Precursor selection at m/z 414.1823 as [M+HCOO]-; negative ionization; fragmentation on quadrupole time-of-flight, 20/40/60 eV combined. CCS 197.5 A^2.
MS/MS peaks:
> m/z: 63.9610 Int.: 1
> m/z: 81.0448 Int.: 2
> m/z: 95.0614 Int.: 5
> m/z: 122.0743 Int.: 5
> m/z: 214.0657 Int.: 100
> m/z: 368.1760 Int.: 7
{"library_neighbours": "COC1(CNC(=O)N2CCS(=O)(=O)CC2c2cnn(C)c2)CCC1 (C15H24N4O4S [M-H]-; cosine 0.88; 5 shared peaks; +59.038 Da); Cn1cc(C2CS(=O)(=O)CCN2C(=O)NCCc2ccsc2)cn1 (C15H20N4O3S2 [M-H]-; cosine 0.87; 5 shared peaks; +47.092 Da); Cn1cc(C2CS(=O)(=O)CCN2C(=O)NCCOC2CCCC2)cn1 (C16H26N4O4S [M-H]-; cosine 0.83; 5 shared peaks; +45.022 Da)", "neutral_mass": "369.1835", "formula": "C16H27N5O3S", "smiles": "CCN(CCNC(=O)N1CCS(=O)(=O)CC1c1cnn(C)c1)C1CC1"}
